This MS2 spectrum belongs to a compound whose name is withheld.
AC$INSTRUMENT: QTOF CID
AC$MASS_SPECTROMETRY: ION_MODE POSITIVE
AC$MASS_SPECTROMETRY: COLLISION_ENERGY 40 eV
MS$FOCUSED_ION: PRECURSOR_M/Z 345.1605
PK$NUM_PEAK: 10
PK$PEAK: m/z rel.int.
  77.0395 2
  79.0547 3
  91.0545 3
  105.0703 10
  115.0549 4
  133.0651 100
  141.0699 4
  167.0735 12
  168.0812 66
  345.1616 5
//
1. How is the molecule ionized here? [M+H]+
2. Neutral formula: C22H20N2O2
3. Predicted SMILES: O=C(NC(c1ccccc1)c1cccnc1)C1OCCc2ccccc21
4. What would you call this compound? N-[phenyl(pyridin-3-yl)methyl]-3,4-dihydro-1H-2-benzopyran-1-carboxamide
